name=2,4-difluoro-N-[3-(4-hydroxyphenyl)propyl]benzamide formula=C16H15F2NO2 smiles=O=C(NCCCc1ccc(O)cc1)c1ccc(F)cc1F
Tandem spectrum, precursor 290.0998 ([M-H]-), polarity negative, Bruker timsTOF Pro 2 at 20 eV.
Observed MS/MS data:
ion 93.015: 5 <C6H2F->
ion 113.021: 29 <C6H3F2->
ion 119.050: 6 <C8H7O->
ion 176.072: 100 <C10H10NO2->
ion 290.101: 22 <C16H14F2NO2->
Collision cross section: 162.5
